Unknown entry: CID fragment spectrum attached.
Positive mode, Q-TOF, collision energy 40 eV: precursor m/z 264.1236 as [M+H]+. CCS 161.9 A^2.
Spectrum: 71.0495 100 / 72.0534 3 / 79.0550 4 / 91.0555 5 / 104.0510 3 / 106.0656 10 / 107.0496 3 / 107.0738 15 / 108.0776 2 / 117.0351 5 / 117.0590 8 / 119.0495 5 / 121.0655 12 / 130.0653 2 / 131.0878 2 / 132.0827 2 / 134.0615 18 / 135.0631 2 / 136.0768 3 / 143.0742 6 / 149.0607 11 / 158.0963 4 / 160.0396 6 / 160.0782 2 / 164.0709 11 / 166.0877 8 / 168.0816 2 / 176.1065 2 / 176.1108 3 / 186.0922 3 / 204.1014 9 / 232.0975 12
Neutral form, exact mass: 263.1158. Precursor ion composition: C14H18NO4+. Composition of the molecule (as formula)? C14H17NO4. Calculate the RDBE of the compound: 7. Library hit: methyl 4-methyl-3-(oxolane-2-amido)benzoate. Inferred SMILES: COC(=O)c1ccc(C)c(NC(=O)C2CCCO2)c1.
